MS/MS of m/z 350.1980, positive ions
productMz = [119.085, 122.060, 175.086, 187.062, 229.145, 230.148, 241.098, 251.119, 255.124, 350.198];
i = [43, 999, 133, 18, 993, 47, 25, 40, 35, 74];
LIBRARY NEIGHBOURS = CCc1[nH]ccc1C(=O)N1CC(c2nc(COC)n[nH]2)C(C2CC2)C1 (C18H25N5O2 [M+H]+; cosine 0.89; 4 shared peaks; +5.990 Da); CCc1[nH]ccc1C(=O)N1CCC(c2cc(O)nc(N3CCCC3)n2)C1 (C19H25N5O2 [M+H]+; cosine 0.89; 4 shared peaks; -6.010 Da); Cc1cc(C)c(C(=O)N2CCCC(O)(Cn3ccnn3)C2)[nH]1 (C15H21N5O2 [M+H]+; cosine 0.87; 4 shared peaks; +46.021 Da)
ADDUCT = [M+H]+
NEUTRAL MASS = 349.1903
FORMULA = C20H23N5O
FRAGMENTS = 229.145 C13H17N4+, 175.086 C10H11N2O+, 122.060 C7H8NO+
SMILES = Cc1cc(C(=O)N2CCC(c3nc(-c4ccccc4)n[nH]3)CC2)c(C)[nH]1
INSTRUMENT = Orbitrap ID-X
COLLISION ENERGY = 20% (normalized)
